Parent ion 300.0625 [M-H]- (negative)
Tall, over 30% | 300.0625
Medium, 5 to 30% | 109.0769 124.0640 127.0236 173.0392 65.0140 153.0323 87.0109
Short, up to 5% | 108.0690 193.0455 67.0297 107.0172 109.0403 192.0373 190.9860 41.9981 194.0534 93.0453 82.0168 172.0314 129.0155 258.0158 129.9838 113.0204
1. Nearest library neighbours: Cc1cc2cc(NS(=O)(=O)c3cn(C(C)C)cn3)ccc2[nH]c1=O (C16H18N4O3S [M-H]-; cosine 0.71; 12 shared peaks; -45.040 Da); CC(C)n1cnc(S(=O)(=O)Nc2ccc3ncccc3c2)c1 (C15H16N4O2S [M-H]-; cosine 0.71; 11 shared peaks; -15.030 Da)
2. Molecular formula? C12H13F2N3O2S
3. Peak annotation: 109.0769 C6H9N2-, 87.0109 C6HN-, 65.0140 C3HN2-
4. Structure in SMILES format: CC(C)n1cnc(S(=O)(=O)Nc2ccc(F)c(F)c2)c1
5. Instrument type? Orbitrap ID-X
6. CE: stepped or merged NCE 20/45/60
